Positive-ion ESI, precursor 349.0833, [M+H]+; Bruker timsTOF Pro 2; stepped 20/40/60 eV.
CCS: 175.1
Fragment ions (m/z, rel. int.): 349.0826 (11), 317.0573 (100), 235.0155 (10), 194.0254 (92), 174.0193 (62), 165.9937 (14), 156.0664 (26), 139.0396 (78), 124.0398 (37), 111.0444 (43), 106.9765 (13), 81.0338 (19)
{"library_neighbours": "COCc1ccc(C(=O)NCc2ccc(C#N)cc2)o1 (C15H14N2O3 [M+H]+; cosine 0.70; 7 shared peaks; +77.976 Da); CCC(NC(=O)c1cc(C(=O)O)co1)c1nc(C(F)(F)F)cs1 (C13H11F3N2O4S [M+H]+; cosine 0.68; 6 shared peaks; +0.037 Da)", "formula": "C14H15F3N2O3S", "groups": "amide; methoxy; furan; thiazole; trifluoromethyl", "smiles": "c1(C(=O)NC(CC)c2nc(C(F)(F)F)cs2)ccc(COC)o1"}
